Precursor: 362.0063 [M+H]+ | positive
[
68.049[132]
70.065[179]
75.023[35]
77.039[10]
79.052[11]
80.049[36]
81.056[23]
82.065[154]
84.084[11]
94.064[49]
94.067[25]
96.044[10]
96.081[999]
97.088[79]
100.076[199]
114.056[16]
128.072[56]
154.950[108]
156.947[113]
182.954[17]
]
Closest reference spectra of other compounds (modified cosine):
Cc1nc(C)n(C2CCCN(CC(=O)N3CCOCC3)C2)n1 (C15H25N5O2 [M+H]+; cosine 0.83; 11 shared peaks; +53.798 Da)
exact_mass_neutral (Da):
360.9983
Which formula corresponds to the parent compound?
C13H16BrNO4S
Precursor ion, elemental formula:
C13H17BrNO4S+
Peak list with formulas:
154.950 C6H4Br+, 128.072 C6H10NO2+, 100.076 C5H10NO+, 97.088 C6H11N+, 96.081 C6H10N+, 82.065 C5H8N+, 70.065 C4H8N+, 68.049 C4H6N+
Please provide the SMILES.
O=C(O)C1CCCN1CCS(=O)(=O)c1ccc(Br)cc1
Instrument:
Bruker timsTOF Pro 2
Which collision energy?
60 eV
CCS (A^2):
172.5
